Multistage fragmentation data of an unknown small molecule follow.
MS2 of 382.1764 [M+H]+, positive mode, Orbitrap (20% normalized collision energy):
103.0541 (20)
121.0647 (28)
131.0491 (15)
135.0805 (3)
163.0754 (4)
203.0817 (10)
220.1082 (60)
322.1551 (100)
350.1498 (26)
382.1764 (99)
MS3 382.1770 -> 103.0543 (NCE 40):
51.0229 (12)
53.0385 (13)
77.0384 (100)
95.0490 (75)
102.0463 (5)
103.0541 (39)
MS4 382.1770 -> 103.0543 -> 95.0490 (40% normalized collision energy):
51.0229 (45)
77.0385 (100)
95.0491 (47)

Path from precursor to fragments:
C21H24N3O4+ -(C13H17N3O4)-> C8H7+
Q: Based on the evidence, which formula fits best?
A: C21H23N3O4
Q: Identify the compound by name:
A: EiM08-20111
Q: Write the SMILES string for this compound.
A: COC(=O)C(Cc1ccccc1)NC(=O)c1cc(C(C)C)nc2onc(C)c12
